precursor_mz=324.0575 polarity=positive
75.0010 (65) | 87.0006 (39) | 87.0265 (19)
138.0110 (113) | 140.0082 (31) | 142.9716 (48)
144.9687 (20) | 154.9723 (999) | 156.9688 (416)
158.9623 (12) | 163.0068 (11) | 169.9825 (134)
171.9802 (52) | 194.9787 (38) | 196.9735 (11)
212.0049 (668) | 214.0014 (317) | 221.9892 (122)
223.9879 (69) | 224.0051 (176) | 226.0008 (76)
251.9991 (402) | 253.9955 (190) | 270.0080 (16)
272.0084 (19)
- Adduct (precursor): [M+H]+
- Monoisotopic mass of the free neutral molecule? 323.0495
- What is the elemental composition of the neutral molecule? C14H14ClN3O2S
- Annotate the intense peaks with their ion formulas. 251.9991 C10H7ClN3OS+; 224.0051 C9H7ClN3S+; 221.9892 C9H5ClN3S+; 212.0049 C8H7ClN3S+; 87.0006 C2H3N2S+
- SMILES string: O=C(COCC1CC1)Nc1nsc(-c2ccccc2Cl)n1
- Instrument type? Bruker timsTOF Pro 2
- Collision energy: 40 eV
- Collision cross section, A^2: 172.5
